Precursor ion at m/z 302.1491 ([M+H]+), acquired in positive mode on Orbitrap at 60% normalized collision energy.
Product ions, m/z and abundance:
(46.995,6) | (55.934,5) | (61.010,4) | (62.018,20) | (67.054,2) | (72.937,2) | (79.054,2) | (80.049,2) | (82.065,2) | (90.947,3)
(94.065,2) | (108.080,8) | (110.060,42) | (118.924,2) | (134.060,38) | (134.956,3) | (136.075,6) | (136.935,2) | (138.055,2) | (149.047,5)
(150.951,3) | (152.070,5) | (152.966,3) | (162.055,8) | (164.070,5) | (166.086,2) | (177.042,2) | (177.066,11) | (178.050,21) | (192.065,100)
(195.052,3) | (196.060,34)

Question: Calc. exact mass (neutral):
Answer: 301.1426
Question: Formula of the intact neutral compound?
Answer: C16H19N3O3
Question: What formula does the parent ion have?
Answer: C16H20N3O3+
Question: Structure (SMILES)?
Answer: c1cccn1CCNC(=O)c1c(OC)cc(=O)n2c1CCC2
